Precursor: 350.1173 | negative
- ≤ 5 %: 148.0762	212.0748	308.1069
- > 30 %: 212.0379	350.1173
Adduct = [M-H]-
Formula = C16H21N3O4S
Fragments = 212.0379 C9H10NO3S-, 148.0762 C9H10NO-
Rdbe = 8
Groups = amide; lactam; sulfonamide; benzene ring; piperazine
Smiles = S(=O)(=O)(c1ccc(C)c(NC(C)=O)c1)N1CCN(C2CC2)C(=O)C1
Instrument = Orbitrap ID-X
Collision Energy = 20% (normalized)
